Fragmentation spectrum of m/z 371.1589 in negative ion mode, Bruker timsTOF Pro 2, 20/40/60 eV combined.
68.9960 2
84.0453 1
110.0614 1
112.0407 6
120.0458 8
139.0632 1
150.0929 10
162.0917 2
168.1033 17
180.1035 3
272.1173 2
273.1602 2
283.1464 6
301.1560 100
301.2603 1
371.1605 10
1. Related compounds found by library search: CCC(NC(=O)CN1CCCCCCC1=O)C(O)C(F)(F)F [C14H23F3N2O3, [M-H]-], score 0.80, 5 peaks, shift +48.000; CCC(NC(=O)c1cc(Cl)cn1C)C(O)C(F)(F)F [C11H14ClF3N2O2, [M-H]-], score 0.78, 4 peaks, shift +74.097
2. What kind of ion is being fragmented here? [M-H]-
3. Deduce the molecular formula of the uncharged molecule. C18H23F3N2O3
4. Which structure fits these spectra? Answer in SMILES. CCC(NC(=O)C1CCCN(C(=O)c2ccccc2)C1)C(O)C(F)(F)F
5. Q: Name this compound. 1-benzoyl-N-(1,1,1-trifluoro-2-hydroxypentan-3-yl)piperidine-3-carboxamide
